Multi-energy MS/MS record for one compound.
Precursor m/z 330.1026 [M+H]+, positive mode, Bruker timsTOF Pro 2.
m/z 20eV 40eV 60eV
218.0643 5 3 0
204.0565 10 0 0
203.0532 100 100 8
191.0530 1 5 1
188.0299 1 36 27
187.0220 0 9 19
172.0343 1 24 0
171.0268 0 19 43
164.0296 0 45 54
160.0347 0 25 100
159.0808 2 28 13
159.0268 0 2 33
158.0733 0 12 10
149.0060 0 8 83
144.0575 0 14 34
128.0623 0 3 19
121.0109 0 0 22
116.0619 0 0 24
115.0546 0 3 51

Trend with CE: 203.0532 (C12H11OS+) dominant early, 160.0347 (C10H8S+) dominant late.
Major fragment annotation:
203.0532 C12H11OS+; 187.0220 C11H7OS+; 172.0343 C11H8S+; 171.0268 C11H7S+; 160.0347 C10H8S+; 159.0268 C10H7S+
Assigned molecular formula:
C15H15N5O2S
Please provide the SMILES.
COc1ccc(-c2csc(CNC(=O)Cn3cnnn3)c2)cc1
